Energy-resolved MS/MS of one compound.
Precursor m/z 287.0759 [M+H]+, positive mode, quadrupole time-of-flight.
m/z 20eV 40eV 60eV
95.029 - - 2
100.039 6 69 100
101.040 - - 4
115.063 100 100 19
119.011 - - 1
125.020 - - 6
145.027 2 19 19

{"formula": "C11H9F3N4O2", "smiles": "COc1nc(NC(=O)Cc2cc(F)c(F)cc2F)n[nH]1"}
